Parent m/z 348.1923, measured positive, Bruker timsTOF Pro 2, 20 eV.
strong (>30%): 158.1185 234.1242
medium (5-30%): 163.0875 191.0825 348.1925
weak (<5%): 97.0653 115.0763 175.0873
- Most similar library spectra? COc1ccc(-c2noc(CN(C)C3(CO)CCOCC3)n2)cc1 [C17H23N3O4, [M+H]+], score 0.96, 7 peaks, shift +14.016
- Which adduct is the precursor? [M+H]+
- Which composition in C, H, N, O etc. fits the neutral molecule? C18H25N3O4
- Label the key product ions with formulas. 234.1242 C12H16N3O2+, 191.0825 C10H11N2O2+, 163.0875 C9H11N2O+, 158.1185 C8H16NO2+, 97.0653 C6H9O+
- SMILES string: CCOc1ccc(-c2noc(CN(C)C3(CO)CCOCC3)n2)cc1
